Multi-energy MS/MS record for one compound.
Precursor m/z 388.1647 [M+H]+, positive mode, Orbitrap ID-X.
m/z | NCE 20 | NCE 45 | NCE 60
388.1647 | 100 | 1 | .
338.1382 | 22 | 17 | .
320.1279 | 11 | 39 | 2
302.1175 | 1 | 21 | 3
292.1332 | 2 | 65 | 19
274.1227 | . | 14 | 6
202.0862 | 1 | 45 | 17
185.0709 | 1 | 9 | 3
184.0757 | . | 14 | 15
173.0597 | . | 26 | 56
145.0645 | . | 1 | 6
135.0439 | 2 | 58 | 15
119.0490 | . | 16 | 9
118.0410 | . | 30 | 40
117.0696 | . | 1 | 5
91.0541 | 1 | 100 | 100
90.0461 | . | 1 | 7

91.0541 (C7H7+) becomes the base peak at high energy, while 388.1647 (C23H22N3O3+) holds that role at low energy.
Fragments: 320.1279 C20H18NO3+; 302.1175 C20H16NO2+; 292.1332 C19H18NO2+; 274.1227 C19H16NO+; 202.0862 C12H12NO2+; 184.0757 C12H10NO+; 173.0597 C11H9O2+; 135.0439 C8H7O2+
Formula: C23H21N3O3
Smiles: c1cc(Cn2ccnc2)ccc1C(=O)N1CCCC2(C1)OC(=O)c1ccccc12
